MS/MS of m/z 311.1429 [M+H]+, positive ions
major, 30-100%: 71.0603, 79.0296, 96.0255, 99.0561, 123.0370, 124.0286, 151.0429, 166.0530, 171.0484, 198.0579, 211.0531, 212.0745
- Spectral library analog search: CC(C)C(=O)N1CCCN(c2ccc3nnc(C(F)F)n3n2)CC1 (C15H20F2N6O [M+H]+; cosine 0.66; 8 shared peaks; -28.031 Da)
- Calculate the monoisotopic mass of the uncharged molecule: 310.1354
- Possible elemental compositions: C13H16F2N6O (+0.8 ppm), C11H21F2N4O2P (-4.5 ppm), C14H25Cl2FN2 (-7.3 ppm); 37 CHNOPSFCl formulas within 10 ppm
- Identify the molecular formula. C13H16F2N6O
- Formula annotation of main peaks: 212.0745 C8H8F2N5+; 171.0484 C6H5F2N4+; 99.0561 C4H7N2O+; 79.0296 C4H3N2+; 71.0603 C3H7N2+
- Can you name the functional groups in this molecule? lactam; piperazine
- Identify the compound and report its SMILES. CCCC1C(=O)NCCN1c1ccc2nnc(C(F)F)n2n1
- Instrument: Bruker timsTOF Pro 2
- Collision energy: 60 eV
- CCS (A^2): 172.2
